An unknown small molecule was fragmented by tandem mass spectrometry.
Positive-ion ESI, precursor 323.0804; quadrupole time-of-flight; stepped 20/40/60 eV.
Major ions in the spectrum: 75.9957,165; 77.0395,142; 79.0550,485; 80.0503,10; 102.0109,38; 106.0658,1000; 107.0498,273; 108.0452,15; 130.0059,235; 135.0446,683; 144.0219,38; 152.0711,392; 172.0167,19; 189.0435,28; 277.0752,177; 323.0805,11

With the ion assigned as [M+H]+, the free molecule has mass 323.0804 - 1.0073 = 322.0731.
The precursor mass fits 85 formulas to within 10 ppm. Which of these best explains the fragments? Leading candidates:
C13H14N4O4S -1.4 ppm, 100%
C10H12F2N4O6 +2.0 ppm, 100%
C15H15ClN2O4 +3.4 ppm, 100%
C21H10N2O2 -3.4 ppm, 100%
The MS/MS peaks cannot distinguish C15H15ClN2O4 from C21H10N2O2. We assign C15H15ClN2O4 (+3.4 ppm error, RDBE 9).
Subformula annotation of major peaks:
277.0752 C14H14ClN2O2+, loss of formic acid (or H2O + CO) (CH2O2)
152.0711 C8H10NO2+, loss of C7H6ClNO2
135.0446 C8H7O2+, loss of C7H9ClN2O2
130.0059 C5H5ClNO+, loss of C10H11NO3
107.0498 C7H7O+, loss of C8H9ClN2O3
106.0658 C7H8N+, loss of C8H8ClNO4
79.0550 C6H7+, loss of C9H9ClN2O4
77.0395 C6H5+, loss of C9H11ClN2O4; phenyl
75.9957 C2H3ClN+, loss of C13H13NO4
On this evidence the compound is (2S)-2-[3-(5-chloro-3-methyl-1,2-oxazol-4-yl)propanamido]-2-phenylacetic acid (C15H15ClN2O4), SMILES Cc1noc(Cl)c1CCC(=O)NC(C(=O)O)c1ccccc1.
